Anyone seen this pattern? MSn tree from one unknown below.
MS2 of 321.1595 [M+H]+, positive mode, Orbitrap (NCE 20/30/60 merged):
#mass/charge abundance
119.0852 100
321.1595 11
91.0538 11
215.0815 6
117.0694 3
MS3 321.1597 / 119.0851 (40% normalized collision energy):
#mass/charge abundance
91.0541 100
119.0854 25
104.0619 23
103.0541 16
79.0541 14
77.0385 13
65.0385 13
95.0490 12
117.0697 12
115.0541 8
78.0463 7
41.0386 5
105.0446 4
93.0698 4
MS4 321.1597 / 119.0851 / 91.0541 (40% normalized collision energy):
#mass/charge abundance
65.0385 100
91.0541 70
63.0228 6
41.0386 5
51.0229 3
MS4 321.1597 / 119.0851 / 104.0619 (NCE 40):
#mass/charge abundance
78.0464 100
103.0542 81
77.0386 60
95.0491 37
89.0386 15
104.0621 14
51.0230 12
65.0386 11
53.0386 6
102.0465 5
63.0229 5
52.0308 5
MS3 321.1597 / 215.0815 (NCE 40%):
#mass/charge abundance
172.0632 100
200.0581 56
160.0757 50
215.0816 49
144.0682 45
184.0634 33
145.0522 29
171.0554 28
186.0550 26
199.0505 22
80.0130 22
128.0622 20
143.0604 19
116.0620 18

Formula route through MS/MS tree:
C20H21N2O2+, minus C11H10N2O2 gives C9H11+, minus C2H4 gives C7H7+
C20H21N2O2+, minus C11H10N2O2 gives C9H11+, minus CH3 gives C8H8+
C20H21N2O2+, minus C8H10 gives C12H11N2O2+
{"formula": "C20H20N2O2", "smiles": "COc1cccc(-c2ccc(=O)n(Cc3cc(C)ccc3C)n2)c1"}
